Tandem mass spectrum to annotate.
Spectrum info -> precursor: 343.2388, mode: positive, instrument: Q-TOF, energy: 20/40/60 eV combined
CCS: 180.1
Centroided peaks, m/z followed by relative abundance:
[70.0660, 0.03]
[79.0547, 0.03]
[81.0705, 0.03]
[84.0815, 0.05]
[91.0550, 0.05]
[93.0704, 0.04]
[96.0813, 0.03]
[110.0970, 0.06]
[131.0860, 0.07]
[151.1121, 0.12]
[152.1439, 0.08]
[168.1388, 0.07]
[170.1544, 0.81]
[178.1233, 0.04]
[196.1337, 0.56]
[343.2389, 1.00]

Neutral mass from [M+H]+: 343.2388 - 1.0073 = 342.2315 Da.
Formula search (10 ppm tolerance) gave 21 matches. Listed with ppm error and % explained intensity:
C18H31FN2O3 -1.0 ppm, 95%
C21H30N2O2 +2.3 ppm, 99%
C18H34N2O2S -7.5 ppm, 95%
Formula C21H30N2O2 matches the most product ion signal (+2.3 ppm, 8 rings plus double bonds).
Explaining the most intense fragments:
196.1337 C11H18NO2+, loss of C10H13N
170.1544 C10H20NO+, loss of C11H11NO
168.1388 C10H18NO+, loss of C11H13NO
152.1439 C10H18N+, loss of C11H13NO2
151.1121 C10H15O+, loss of C11H16N2O
131.0860 C10H11+, loss of C11H20N2O2
110.0970 C7H12N+, loss of C14H19NO2
Rough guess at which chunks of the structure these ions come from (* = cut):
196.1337 *C(=O)N1CCCC(C2CCCCO2)C1
170.1544 *N1CCCC(C2CCCCO2)C1
168.1388 *N1CCCC(C2CCCCO2)C1
151.1121 *CCCC(C*)C1CCCCO1
Match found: C21H30N2O2 / C1CC(C2CCCCO2)CN(C(=O)NCC2CCc3ccccc32)C1
